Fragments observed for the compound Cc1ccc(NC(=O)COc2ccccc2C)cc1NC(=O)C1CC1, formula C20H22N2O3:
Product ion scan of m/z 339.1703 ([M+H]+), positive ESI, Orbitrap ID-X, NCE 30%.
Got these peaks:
69.033:5 105.070:6 121.065:30 123.092:4 135.092:11 147.068:15 161.071:17 162.079:7 163.087:13 164.095:5 175.087:4 190.086:4 191.118:10 203.118:100 321.160:4 339.171:5
